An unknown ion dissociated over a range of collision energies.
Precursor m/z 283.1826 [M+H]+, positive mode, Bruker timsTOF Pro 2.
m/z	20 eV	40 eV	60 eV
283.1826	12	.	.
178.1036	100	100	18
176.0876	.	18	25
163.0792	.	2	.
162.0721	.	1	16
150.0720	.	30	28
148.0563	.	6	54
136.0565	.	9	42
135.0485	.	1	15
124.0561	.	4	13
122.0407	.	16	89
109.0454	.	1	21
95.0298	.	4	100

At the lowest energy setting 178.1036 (C11H13FN+) is the base peak; at the highest, 95.0298 (C6H4F+) is.
Can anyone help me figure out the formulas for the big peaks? 178.1036 C11H13FN+, 176.0876 C11H11FN+, 162.0721 C10H9FN+, 150.0720 C9H9FN+, 148.0563 C9H7FN+, 136.0565 C8H7FN+, 135.0485 C8H6FN+, 124.0561 C7H7FN+
Based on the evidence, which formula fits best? C15H23FN2O2
Structure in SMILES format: CC(O)C(O)CNC1CCCN(c2cccc(F)c2)C1
Which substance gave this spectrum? 1-{[1-(3-fluorophenyl)piperidin-3-yl]amino}butane-2,3-diol
